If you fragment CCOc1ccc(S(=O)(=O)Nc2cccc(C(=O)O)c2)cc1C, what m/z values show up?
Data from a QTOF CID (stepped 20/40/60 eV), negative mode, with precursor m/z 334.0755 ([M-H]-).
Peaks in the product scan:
- Weak (below 5%): 105.0346 [C7H5O-] 196.0769 199.0433 [C9H11O3S-] 290.0850 [C15H16NO3S-]
- Medium (5-30%): 106.0426 [C7H6O-] 122.0376 [C7H6O2-] 168.9966 [C7H5O3S-] 171.0121 [C7H7O3S-] 197.0847 261.0464 [C13H11NO3S-] 305.0356 [C14H11NO5S-]
- Strong (above 30% of base peak): 334.0759 [C16H16NO5S-]
Ion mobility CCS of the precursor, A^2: 179.5
